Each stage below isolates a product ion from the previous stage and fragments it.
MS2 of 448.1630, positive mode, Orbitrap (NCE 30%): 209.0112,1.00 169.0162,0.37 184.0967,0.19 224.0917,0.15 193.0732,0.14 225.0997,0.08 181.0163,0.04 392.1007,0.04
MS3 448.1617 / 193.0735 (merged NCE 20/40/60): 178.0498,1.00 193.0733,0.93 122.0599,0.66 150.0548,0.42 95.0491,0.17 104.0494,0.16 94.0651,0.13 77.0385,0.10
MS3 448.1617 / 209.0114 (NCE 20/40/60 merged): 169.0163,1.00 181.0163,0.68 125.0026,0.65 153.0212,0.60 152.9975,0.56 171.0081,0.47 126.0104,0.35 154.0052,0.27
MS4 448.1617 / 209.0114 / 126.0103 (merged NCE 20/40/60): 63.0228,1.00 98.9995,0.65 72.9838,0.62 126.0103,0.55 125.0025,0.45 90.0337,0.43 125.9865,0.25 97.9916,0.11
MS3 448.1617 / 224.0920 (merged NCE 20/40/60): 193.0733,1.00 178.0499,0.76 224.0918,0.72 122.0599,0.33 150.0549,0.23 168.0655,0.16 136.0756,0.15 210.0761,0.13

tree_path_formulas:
C22H27ClN3O5+, minus C13H21NO3 gives C9H6ClN2O2+
C22H27ClN3O5+, minus C11H13ClN2O gives C11H14NO4+
Adduct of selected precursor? [M+H]+
Candidate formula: C22H26ClN3O5
Top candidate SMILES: COc1cc(NC(=O)Cn2c3ccc(Cl)cc3c(=O)n2C(C)(C)C)cc(OC)c1OC
